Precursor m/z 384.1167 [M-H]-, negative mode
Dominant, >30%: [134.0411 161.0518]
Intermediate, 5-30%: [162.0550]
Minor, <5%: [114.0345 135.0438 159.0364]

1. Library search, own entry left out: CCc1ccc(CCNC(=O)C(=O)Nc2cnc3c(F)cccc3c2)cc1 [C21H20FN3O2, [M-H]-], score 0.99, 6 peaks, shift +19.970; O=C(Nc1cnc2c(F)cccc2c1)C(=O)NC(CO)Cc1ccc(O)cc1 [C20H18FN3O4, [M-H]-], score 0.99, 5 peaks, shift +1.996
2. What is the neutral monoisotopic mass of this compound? 385.1238
3. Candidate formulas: C20H17F2N3O3 (+0.5 ppm), C13H20FN9S2 (-7.1 ppm), C11H21ClFN7O5 (-9.6 ppm); 121 CHNOPSFCl formulas within 10 ppm
4. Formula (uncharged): C20H17F2N3O3
5. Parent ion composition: C20H16F2N3O3-
6. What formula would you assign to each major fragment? 161.0518 C9H6FN2-; 159.0364 C9H4FN2-; 134.0411 C8H5FN-; 114.0345 C8H4N-
7. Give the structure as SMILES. c1(F)cccc2cc(NC(=O)C(=O)NC(CO)Cc3ccc(F)cc3)cnc12
8. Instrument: Bruker timsTOF Pro 2
9. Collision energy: 60 eV
10. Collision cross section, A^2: 194.4
